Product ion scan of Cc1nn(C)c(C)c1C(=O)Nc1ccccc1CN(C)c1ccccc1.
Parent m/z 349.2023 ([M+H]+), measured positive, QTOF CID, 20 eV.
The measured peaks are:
**tall [above 30% of base peak]** 242.1294
**medium [5-30%]** 137.0712,132.0447,349.2030
CCS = 184.7
